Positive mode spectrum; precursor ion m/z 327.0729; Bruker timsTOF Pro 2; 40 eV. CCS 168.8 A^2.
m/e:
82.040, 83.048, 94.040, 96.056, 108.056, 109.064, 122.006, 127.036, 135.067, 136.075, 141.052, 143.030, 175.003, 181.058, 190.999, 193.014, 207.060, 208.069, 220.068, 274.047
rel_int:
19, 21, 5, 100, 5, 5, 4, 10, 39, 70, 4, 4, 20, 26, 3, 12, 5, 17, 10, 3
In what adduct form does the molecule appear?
[M+H]+
What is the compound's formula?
C13H12F2N4O2S
Candidate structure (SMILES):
Cc1cc(F)c(S(=O)(=O)Nc2ccn(CCC#N)n2)cc1F
